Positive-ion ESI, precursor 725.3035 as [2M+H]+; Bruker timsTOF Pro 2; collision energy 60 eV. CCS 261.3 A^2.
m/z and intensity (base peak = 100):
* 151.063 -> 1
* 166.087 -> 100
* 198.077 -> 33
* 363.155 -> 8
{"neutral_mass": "362.1478", "precursor_ion": "C36H45N4O12+", "fragments": "363.155 C18H23N2O6+; 198.077 C9H12NO4+; 166.087 C9H12NO2+", "formula": "C18H22N2O6", "rdbe": "9", "groups": "carboxylic acid, amide, lactam, methoxy, benzene ring, pyrrolidine", "smiles": "COc1ccc(N2CC(C(=O)N3CCC(C(=O)O)C3)CC2=O)cc1OC"}
